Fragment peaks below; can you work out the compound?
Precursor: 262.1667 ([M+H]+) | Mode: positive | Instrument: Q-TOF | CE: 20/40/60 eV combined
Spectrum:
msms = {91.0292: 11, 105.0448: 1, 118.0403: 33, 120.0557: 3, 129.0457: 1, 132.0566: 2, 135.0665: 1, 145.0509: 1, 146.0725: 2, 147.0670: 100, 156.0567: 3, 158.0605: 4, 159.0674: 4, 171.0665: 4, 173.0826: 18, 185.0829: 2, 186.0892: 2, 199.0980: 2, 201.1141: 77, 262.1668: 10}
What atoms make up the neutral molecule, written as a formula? C13H19N5O
SMILES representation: N#Cc1ccc(N2CCC(NCCO)CC2)nc1N
